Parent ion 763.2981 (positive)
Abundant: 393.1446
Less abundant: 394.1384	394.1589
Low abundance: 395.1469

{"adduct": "[2M+Na]+", "formula": "C18H19FN6O2", "fragments": "393.1446 C18H19FN6NaO2+", "rdbe": "12", "instrument": "Bruker timsTOF Pro 2", "collision_energy": "40 eV", "ccs": "272.7"}
